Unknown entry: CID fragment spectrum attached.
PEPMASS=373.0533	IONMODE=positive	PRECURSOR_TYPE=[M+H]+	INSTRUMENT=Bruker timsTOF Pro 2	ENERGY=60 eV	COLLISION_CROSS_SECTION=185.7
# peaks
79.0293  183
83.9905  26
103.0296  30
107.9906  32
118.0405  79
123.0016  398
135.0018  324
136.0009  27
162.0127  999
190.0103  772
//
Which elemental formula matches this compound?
C17H13ClN4O2S
Proposed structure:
CC1CN(C(=O)c2csc(-c3cnccn3)n2)c2cccc(Cl)c2O1
